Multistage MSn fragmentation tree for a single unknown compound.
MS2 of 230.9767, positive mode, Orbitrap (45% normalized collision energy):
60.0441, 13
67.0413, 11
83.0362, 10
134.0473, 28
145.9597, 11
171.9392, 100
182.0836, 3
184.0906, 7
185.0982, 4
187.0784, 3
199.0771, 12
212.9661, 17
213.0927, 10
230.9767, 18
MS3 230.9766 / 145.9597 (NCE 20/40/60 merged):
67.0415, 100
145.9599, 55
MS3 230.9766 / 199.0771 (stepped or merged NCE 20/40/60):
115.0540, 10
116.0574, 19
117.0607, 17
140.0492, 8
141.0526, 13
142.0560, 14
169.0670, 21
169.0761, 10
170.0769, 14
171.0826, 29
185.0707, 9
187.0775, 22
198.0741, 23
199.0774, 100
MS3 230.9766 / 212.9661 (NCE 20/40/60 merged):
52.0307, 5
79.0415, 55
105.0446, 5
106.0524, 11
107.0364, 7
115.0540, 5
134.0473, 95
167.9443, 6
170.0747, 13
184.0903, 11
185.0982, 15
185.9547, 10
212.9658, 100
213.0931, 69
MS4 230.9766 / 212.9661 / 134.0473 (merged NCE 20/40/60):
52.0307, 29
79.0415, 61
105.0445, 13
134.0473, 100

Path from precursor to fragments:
C7H8BrN2O2+, minus C3H3NO2 gives C4H5BrN+
C7H8BrN2O2+, minus H2O gives C7H6BrN2O+, minus Br gives C7H6N2O+
- Ion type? [M+H]+
- What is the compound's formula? C7H7BrN2O2
- Please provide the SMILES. C1(=O)NCC(O)n2cc(Br)cc21
- Annotated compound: Mukanadin C
- Family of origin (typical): Agelasidae
